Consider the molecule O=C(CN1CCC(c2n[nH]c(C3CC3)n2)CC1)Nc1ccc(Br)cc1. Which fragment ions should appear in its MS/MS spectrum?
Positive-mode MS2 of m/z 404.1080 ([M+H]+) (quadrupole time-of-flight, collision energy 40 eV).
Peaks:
70.066: I = 2 <C4H8N+>
96.081: I = 16 <C6H10N+>
162.103: I = 41 <C9H12N3+>
177.115: I = 2 <C9H13N4+>
205.146: I = 100 <C11H17N4+>
404.111: I = 2 <C18H23BrN5O+>
CCS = 263.5
